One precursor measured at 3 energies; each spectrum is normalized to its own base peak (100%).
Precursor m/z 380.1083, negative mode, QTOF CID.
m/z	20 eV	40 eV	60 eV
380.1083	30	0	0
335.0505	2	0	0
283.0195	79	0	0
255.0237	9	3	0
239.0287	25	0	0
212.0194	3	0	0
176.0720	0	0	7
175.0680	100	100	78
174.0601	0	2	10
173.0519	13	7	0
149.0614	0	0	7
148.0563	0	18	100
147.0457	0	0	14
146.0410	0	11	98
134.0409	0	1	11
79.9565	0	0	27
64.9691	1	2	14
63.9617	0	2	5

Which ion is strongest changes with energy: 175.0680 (C10H8FN2-) at the low end, 148.0563 (C9H7FN-) at the high end.
Adduct	[M-H]-
Fragments	283.0195 C11H8FN2O4S-, 175.0680 C10H8FN2-, 173.0519 C10H6FN2-, 148.0563 C9H7FN-, 146.0410 C9H5FN-, 134.0409 C8H5FN-, 79.9565 O3S-, 64.9691 HO2S-
Formula	C17H20FN3O4S
Smiles	O=C(O)C(Cc1c[nH]c2cc(F)ccc12)NS(=O)(=O)N1CC2CCC1C2
